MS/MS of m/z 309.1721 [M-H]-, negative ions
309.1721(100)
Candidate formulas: C18H22N4O (0.0 ppm), C8H20F2N10O (+1.3 ppm), C18H30S2 (+1.6 ppm), C15H31FOS2 (-2.1 ppm), C13H22F4N4 (+4.2 ppm); 10 CHNOPSFCl formulas within 5 ppm. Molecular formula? C18H22N4O. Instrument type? Orbitrap ID-X. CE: 20% (normalized).
